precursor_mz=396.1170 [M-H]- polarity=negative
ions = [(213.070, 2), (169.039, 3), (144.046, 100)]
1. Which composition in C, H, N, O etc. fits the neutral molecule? C21H17F2N3O3
2. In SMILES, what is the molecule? O=C(c1ccc(F)c(F)c1)N1CCN(C(=O)c2cc3ccccc3c(=O)[nH]2)CC1
3. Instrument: Bruker timsTOF Pro 2
4. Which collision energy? 60 eV
5. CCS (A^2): 200.3
